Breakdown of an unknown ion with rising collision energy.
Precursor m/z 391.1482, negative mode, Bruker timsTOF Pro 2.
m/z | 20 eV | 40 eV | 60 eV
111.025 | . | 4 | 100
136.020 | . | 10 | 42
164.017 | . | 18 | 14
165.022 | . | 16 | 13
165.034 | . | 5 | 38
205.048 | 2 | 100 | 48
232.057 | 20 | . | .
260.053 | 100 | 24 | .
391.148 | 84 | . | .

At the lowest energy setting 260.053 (C14H8F2NO2-) is the base peak; at the highest, 111.025 (C6H4FO-) is.
By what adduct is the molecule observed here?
[M-H]-
Which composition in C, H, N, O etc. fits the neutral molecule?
C20H22F2N2O4
In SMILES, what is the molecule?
COCC1CN(C(=O)NCc2ccc(Oc3ccccc3F)c(F)c2)CCO1
